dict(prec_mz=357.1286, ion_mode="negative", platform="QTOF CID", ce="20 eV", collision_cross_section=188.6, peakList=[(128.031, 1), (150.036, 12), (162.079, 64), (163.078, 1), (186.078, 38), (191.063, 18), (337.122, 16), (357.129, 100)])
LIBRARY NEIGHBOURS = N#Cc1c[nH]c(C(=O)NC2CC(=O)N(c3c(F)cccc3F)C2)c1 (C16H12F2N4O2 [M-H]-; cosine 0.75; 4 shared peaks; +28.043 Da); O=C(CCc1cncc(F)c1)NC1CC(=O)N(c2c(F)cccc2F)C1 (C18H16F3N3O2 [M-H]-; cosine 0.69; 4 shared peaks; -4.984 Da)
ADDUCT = [M-H]-
NEUTRAL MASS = 358.1354
CANDIDATE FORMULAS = C11H21ClF6N4 (0.0 ppm), C17H16F2N6O (+1.4 ppm), C10H22N4O10 (+6.4 ppm), C8H19F5N6O4 (-8.1 ppm), C18H21F3O4 (-9.3 ppm); 90 CHNOPSFCl formulas within 10 ppm
FORMULA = C17H16F2N6O
PRECURSOR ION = C17H15F2N6O-
FRAGMENTS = 337.122 C17H14FN6O-; 191.063 C10H8FN2O-; 186.078 C9H8N5-; 162.079 C7H8N5-; 150.036 C8H5FNO-
RDBE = 12
SMILES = Cc1nc(NC2CC(=O)N(c3c(F)cccc3F)C2)c2cnn(C)c2n1
